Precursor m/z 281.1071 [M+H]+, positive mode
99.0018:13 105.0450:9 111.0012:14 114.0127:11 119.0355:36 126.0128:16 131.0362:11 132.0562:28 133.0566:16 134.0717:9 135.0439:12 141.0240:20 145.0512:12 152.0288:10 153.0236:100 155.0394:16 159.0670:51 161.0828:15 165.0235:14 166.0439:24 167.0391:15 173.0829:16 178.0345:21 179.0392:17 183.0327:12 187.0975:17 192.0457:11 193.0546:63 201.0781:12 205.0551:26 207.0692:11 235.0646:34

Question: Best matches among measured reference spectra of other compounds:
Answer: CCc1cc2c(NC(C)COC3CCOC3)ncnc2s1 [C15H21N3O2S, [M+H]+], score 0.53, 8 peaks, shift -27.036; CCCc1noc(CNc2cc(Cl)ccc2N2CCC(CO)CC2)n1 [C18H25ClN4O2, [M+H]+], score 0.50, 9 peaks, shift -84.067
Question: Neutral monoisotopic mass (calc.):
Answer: 280.0994
Question: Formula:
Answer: C12H16N4O2S
Question: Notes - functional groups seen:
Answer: lactam; alcohol; thioether; piperidine; pyrimidine
Question: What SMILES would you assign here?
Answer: O=C1CSc2ncnc(N3CCCC(C)(O)C3)c2N1
Question: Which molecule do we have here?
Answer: 4-(3-hydroxy-3-methylpiperidin-1-yl)-5H,6H,7H-pyrimido[4,5-b][1,4]thiazin-6-one
Question: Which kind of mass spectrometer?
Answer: Bruker timsTOF Pro 2
Question: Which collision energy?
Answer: 60 eV
Question: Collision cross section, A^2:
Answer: 159.4
